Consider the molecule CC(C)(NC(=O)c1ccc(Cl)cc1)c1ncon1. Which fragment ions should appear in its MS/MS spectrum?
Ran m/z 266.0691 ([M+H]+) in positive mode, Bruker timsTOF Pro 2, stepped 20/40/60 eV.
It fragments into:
74.0151	4	C6H2+
75.0229	12	C6H3+
111.0000	59	C6H4Cl+
138.9950	100	C7H4ClO+
156.0216	6	C7H7ClNO+
CCS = 156.3
